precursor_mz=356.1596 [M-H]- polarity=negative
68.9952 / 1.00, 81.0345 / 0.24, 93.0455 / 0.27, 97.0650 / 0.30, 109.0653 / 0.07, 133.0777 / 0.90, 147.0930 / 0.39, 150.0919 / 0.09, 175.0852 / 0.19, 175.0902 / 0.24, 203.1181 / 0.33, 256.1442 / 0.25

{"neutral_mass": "357.1664", "candidate_formulas": "C18H26F2NO2P (-0.1 ppm), C12H20FN9O3 (-1.2 ppm), C17H22F3N3O2 (+1.3 ppm), C19H29ClFNS (-6.9 ppm); 54 CHNOPSFCl formulas within 10 ppm", "formula": "C17H22F3N3O2", "smiles": "CC1CN(c2ccccn2)CC1C(=O)NC1(C(F)(F)F)CCOCC1", "instrument": "Bruker timsTOF Pro 2", "collision_energy": "60 eV", "ccs": "190.7"}
